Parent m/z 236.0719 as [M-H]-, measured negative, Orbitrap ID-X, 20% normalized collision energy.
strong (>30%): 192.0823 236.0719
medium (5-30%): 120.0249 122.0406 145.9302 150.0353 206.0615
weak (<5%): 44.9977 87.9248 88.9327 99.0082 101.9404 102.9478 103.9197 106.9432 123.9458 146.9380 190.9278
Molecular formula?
C12H12FNO3
Proposed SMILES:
O=C(O)C1CC(=O)N(Cc2cccc(F)c2)C1
